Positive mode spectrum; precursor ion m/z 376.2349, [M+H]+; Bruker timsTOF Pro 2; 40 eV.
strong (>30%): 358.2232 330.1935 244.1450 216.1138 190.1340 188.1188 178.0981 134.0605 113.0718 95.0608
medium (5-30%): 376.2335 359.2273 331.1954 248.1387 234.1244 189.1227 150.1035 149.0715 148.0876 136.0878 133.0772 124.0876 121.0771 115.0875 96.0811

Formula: C19H29N5O3. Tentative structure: CN1CCN(C(=O)C2CN(CC3(O)CCC3)CC2c2cnn(C)c2)CC1=O.
